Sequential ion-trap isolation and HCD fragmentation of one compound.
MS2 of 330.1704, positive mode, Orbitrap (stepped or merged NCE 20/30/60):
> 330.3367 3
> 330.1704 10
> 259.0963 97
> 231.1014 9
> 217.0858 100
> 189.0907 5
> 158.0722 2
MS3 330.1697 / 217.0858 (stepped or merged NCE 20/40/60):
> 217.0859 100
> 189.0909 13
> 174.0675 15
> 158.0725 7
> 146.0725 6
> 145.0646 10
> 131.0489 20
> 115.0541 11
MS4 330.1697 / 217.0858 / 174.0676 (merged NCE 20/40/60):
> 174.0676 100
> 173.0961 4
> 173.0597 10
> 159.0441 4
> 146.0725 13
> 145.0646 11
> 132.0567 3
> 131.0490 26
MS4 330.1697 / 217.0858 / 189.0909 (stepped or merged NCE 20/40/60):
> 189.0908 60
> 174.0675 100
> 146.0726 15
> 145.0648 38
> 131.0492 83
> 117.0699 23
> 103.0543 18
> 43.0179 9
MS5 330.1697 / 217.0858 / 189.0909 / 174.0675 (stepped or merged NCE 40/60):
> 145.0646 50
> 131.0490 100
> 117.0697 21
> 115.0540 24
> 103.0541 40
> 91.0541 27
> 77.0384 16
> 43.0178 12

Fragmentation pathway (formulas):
C19H24NO4+, minus C6H11NO gives C13H13O3+, minus C2H3O gives C11H10O2+
C19H24NO4+, minus C6H11NO gives C13H13O3+, minus CO gives C12H13O2+, minus CH3 gives C11H10O2+
Q: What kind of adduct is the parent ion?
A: [M+H]+
Q: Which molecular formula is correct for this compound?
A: C19H23NO4
Q: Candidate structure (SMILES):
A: COc1ccc2c(C)c(CCC(=O)N3CCCC3)c(=O)oc2c1C
Q: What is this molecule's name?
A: EiM17-00338
